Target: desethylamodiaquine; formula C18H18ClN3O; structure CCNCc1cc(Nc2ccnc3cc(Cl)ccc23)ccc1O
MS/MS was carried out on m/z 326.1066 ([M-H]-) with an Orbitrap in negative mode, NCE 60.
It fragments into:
strong (>30%): 245.0710 246.0789 281.0482
